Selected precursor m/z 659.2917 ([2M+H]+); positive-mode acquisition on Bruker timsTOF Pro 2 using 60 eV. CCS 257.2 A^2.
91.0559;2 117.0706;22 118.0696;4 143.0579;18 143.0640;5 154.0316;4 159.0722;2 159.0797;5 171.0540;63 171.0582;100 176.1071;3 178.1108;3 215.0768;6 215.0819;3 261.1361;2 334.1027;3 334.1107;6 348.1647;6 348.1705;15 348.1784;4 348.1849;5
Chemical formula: C19H20FNO3
Calculated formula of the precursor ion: C38H41F2N2O6+
Functional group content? amide, methoxy, benzene ring, aryl fluoride
Structure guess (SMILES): COc1ccc(CC(=O)N2CCCc3ccc(F)cc32)cc1OC
